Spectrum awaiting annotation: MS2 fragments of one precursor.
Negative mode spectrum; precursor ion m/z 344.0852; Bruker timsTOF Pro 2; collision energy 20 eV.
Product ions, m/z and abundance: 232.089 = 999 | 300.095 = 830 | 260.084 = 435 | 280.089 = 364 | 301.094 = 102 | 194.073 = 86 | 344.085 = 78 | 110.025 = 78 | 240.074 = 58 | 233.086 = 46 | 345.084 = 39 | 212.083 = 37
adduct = [M-H]-
formula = C14H14F3N3O4
groups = carboxylic acid; amide; furan; pyrazole; trifluoromethyl
smiles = OC(=O)c1coc(C(=O)NC(c2c(C)nn(C)c2C)C(F)(F)F)c1
